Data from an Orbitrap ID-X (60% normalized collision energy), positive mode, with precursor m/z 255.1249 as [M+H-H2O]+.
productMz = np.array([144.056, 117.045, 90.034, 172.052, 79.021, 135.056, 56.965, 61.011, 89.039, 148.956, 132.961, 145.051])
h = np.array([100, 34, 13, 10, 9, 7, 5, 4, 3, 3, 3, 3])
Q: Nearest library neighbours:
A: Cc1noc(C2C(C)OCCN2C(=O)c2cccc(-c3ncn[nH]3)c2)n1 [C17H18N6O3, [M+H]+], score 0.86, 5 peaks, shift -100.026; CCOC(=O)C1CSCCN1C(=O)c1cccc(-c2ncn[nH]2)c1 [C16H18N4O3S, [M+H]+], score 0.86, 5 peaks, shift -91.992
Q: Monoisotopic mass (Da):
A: 272.1273
Q: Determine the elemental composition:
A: C14H16N4O2
Q: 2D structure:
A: OC(=O)C1Cc2ccccc2CN1Cc1cn(C)nn1
Q: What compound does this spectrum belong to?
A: 2-[(1-methyl-1H-1,2,3-triazol-4-yl)methyl]-1,2,3,4-tetrahydroisoquinoline-3-carboxylic acid
